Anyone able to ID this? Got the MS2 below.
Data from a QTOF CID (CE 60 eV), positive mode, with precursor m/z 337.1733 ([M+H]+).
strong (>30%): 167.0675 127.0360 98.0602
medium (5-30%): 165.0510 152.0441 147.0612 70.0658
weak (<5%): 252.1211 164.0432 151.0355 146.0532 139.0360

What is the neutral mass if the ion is [M+H]+? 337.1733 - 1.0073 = 336.1660 Da.
Mass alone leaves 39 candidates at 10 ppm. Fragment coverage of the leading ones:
C18H22F2N2O2 +3.2 ppm, 95%
C12H24N4O7 +4.5 ppm, 90%
C11H19F3N8O +7.8 ppm, 91%
Best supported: C18H22F2N2O2, mass error +3.2 ppm, RDBE 8.
Identify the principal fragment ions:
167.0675 C10H9F2+, loss of C8H14N2O2
165.0510 C10H7F2+, loss of C8H16N2O2
152.0441 C9H6F2+, loss of C9H17N2O2
139.0360 C8H5F2+, loss of C10H18N2O2
127.0360 C7H5F2+, loss of C11H18N2O2
98.0602 C5H8NO+, loss of C13H15F2NO
70.0658 C4H8N+, loss of C14H15F2NO2; pyrrolinium (proline/pyrrolidine immonium)
ID: CCC(=O)N1CCC(C(=O)N2CCCC2c2ccc(F)c(F)c2)C1  FORMULA: C18H22F2N2O2
